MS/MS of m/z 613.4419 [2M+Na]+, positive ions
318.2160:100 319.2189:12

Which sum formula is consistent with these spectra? C16H29N3O2
Which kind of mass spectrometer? Bruker timsTOF Pro 2
CE: 20 eV
Collision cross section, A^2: 249.0
